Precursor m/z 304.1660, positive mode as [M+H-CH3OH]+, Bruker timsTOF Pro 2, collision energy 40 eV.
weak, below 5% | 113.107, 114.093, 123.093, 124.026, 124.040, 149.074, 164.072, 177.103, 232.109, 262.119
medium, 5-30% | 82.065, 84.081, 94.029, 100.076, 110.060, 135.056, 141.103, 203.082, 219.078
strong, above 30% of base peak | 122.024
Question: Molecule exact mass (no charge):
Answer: 335.1845
Question: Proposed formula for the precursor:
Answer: C16H22N3O3+
Question: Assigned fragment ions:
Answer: 122.024 C6H4NO2+, 110.060 C6H8NO+, 94.029 C5H4NO+
Question: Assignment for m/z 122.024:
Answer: C6H4NO2+
Question: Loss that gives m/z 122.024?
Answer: C10H18N2O
Question: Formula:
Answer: C17H25N3O4
Question: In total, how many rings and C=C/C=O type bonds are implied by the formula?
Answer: 7
Question: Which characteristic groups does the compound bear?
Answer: amide; methoxy; pyridine; pyrrolidine
Question: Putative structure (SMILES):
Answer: CNC(=O)C1(COC)CCCN1C(=O)c1cccnc1OC(C)C
Question: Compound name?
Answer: 2-(methoxymethyl)-N-methyl-1-[2-(propan-2-yloxy)pyridine-3-carbonyl]pyrrolidine-2-carboxamide
